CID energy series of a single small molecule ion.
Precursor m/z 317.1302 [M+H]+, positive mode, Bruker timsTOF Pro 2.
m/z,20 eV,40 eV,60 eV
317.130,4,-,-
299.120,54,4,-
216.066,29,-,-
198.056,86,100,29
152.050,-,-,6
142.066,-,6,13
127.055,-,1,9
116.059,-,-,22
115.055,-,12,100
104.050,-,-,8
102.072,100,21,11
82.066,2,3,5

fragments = 299.120 C17H16FN2O2+, 102.072 C5H9FN+
formula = C17H17FN2O3
name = 3-[(2S,4S)-4-fluoro-2-(hydroxymethyl)pyrrolidine-1-carbonyl]-6-phenyl-1,2-dihydropyridin-2-one
smiles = C1C(F)CN(C(=O)c2ccc(-c3ccccc3)[nH]c2=O)C1CO
